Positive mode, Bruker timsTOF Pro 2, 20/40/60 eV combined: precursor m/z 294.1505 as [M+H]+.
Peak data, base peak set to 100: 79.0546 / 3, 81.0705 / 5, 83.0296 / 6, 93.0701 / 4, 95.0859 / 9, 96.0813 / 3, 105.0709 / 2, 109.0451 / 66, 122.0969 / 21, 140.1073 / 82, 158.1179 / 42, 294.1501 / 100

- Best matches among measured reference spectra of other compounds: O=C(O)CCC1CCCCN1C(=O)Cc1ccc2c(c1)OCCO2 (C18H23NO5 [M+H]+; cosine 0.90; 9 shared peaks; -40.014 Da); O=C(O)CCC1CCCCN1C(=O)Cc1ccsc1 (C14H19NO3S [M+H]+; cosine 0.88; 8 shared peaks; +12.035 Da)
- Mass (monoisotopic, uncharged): 293.1427
- Which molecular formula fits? C16H20FNO3
- Looking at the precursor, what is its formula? C16H21FNO3+
- Any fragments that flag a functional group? 109.0451 = fluorobenzyl
- Tentative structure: C(=O)(O)CCC1CCN(C(=O)Cc2cccc(F)c2)CC1
